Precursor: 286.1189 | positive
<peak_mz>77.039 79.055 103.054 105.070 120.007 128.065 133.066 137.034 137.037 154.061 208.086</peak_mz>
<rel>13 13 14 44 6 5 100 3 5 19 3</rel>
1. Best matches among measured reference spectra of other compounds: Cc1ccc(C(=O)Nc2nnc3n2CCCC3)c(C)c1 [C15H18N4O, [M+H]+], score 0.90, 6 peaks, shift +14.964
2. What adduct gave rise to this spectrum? [M+H]+
3. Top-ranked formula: C15H15N3O3
4. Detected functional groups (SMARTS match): amide, benzene ring
5. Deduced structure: NC(=O)c1cc(C(=O)NC2CCOc3ccccc32)c[nH]1
6. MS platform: Bruker timsTOF Pro 2
7. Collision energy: stepped 20/40/60 eV
8. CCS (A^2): 247.2
